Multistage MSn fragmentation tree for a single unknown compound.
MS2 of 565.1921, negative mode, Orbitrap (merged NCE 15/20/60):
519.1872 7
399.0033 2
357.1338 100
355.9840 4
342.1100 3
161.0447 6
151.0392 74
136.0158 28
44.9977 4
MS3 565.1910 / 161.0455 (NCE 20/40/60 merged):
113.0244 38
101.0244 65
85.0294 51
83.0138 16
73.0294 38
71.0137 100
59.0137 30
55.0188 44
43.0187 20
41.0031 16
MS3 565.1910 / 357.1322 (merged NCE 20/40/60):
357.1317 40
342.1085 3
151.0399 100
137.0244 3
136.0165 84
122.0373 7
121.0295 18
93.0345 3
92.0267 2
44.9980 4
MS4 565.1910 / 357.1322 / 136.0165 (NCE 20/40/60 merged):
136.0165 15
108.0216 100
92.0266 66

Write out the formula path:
C27H33O13-, minus C21H24O8 gives C6H9O5-
C27H33O13-, minus C7H12O7 gives C20H21O6-, minus C13H17O3 gives C7H4O3-
Which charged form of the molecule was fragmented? [M+HCOO]-
Based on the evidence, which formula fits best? C26H32O11
Natural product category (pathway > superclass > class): Shikimates and Phenylpropanoids > Lignans > Furofuranoid lignans
What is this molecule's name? Epipinoresinol-4'-O-|A-D-glucoside
Structure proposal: COc1cc(C2OCC3C(c4ccc(OC5OC(CO)C(O)C(O)C5O)c(OC)c4)OCC23)ccc1O
